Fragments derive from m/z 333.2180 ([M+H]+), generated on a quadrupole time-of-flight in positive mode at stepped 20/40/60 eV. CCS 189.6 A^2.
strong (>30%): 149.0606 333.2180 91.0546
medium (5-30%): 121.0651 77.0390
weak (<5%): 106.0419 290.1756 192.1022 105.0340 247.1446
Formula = C19H28N2O3
Smiles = COc1cc(C(=O)N2CCN(CCC3CCCO3)CC2)ccc1C
